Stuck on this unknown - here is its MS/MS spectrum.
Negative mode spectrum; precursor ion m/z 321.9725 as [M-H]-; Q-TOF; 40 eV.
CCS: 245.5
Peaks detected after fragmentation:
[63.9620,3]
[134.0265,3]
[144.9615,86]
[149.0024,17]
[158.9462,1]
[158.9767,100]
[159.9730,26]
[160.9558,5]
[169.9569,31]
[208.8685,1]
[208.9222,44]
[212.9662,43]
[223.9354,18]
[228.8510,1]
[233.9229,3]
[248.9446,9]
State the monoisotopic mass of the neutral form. 322.9786
What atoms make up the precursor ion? C11H10Cl2NO4S-
What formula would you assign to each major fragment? 212.9662 C8H4ClNO2S-, 208.9222 C6H3Cl2O2S-, 144.9615 C6H3Cl2-
Label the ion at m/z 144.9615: C6H3Cl2-
Fragment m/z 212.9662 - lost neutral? C3H6ClO2
Formula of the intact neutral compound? C11H11Cl2NO4S
Degree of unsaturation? 6
Identify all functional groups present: carboxylic acid; sulfonamide; benzene ring; aryl chloride
Compound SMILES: O=C(O)CC1(NS(=O)(=O)c2ccc(Cl)c(Cl)c2)CC1
